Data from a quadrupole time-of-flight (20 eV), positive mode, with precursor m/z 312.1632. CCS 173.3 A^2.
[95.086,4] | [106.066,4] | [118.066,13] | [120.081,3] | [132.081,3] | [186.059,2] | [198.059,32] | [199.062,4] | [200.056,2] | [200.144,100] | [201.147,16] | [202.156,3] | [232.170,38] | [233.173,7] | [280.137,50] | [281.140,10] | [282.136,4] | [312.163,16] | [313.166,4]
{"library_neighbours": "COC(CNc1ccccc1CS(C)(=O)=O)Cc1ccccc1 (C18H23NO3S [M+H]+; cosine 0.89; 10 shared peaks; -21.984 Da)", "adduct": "[M+H]+", "candidate_formulas": "C16H25NO3S (+1.3 ppm), C13H26FNO4S (-2.4 ppm), C12H25NO8 (-6.7 ppm); 25 CHNOPSFCl formulas within 10 ppm", "formula": "C16H25NO3S", "neutral_losses": "CH4O (methanol) to 280.137", "rdbe": "5", "smiles": "COC(CNc1ccccc1CS(C)(=O)=O)C1CCCC1", "name": "N-(2-cyclopentyl-2-methoxyethyl)-2-(methanesulfonylmethyl)aniline"}
